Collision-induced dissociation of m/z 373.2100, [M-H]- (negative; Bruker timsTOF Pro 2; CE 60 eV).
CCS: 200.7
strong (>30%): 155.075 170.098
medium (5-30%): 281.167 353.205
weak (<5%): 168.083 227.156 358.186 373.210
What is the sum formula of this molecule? C22H28F2N2O. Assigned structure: CCc1cccc2c(C3CCN(C(=O)C4CCC(F)(F)CC4)CC3)c[nH]c12. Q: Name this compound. 3-[1-(4,4-difluorocyclohexanecarbonyl)piperidin-4-yl]-7-ethyl-1H-indole.
